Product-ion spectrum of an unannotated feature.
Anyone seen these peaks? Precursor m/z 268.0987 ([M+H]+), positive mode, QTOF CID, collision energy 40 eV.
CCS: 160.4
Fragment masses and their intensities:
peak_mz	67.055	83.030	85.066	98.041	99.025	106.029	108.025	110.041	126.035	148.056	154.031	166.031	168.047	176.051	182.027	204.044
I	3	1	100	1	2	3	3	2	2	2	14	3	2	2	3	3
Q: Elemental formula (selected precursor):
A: C13H15FNO4+
Q: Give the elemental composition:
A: C13H14FNO4
Q: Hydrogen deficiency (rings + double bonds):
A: 7
Q: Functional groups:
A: carboxylic acid; amide; benzene ring; aryl fluoride
Q: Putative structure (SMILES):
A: C(=O)(O)c1ccc(F)c(NC(=O)C2CCCCO2)c1
Q: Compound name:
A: 4-fluoro-3-(oxane-2-amido)benzoic acid
